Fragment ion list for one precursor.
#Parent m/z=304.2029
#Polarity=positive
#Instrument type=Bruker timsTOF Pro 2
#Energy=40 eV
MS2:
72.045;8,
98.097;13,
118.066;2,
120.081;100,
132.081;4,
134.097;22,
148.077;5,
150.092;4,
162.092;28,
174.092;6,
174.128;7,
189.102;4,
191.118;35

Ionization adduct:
[M+H]+
Molecular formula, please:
C17H25N3O2
What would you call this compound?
3-({[(cyclopropylmethyl)(methyl)carbamoyl]methyl}(3-methylphenyl)amino)propanamide
Structure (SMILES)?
Cc1cccc(N(CCC(N)=O)CC(=O)N(C)CC2CC2)c1
